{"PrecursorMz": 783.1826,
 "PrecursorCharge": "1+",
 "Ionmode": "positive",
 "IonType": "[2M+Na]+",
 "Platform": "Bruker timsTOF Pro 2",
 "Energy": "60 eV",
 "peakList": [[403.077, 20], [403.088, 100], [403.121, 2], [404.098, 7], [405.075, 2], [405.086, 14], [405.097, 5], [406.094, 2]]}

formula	C16H20N4O3S2
precursor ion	C32H40N8NaO6S4+
